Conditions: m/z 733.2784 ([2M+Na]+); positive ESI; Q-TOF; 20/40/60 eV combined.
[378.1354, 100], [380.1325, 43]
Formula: C20H22ClN3O
Precursor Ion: C40H44Cl2N6NaO2+
